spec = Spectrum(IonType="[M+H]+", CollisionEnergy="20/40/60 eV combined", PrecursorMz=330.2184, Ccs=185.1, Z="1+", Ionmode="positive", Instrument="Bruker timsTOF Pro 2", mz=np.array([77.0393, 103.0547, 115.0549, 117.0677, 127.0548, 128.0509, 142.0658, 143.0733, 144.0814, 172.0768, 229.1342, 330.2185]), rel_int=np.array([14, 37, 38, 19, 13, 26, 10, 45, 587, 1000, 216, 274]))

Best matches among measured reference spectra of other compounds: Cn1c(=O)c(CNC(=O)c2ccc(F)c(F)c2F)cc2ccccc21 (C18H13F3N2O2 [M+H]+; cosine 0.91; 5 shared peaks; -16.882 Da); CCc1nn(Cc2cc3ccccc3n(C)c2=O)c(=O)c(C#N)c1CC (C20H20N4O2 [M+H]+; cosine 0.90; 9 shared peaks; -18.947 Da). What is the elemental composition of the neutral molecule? C19H27N3O2. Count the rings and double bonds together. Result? 8. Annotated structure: CC(C(=O)NC(C)(C)C)N(C)Cc1cc2ccccc2n(C)c1=O.
